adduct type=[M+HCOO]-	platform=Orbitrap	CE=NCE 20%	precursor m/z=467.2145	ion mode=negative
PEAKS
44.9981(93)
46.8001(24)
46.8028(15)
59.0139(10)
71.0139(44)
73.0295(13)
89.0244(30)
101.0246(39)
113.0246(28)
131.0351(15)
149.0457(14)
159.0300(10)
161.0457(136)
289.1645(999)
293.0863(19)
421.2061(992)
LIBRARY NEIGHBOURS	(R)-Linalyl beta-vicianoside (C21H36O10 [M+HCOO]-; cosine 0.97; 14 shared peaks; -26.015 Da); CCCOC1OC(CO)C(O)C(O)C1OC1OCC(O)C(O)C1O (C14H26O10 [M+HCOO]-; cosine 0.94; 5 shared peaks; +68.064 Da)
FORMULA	C19H34O10
FRAGMENTS	161.0457 C6H9O5-; 71.0139 C3H3O2-; 44.9981 CHO2-
DIAGNOSTIC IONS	113.0246 = hexuronic-acid or hexose ring fragment
RDBE	3
NP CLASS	Fatty acids; Fatty acyl glycosides; Fatty acyl glycosides of mono- and disaccharides
GROUPS	alcohol, glycoside
SMILES	C=CC(CCCCC)OC1OC(COC2OCC(O)C(O)C2O)C(O)C(O)C1O
NAME	1-Octen-3-yl primeveroside
REPORTED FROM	Sedum sarmentosum, Trifolium subterraneum, Trifolium resupinatum and 2 more
